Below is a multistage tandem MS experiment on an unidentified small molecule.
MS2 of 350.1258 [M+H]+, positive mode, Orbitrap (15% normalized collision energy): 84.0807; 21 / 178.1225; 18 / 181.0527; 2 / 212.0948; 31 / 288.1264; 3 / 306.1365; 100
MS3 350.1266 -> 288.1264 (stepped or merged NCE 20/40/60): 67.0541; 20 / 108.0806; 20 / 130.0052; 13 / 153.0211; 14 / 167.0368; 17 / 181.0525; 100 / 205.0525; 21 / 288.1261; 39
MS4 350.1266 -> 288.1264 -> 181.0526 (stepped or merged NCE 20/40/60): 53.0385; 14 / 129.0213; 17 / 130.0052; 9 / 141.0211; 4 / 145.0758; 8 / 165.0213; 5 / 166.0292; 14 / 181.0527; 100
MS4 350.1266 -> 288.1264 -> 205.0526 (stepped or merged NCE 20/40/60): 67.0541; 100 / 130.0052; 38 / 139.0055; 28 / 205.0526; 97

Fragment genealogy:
C17H21ClN3O3+ -(CH2O3)-> C16H19ClN3+ -(C7H9N)-> C9H10ClN2+
FORMULA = C17H20ClN3O3
SMILES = C(=O)(N1CCC(Nc2ncccc2Cl)CC1)C1(C(=O)O)CC=CC1
